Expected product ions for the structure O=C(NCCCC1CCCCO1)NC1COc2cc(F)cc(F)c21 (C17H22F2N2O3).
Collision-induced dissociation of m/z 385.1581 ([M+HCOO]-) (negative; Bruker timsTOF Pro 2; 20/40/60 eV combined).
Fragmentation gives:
mass: 103.0199 129.0148 142.0226 143.0315 169.0351 170.0424 296.1468 339.1513
RA: 2 14 12 30 3 27 100 83
ion: - - - [C7H5F2O-] [C8H5F2NO-] [C8H6F2NO-] [C16H20F2NO2-] [C17H21F2N2O3-]
Collision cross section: 190.8
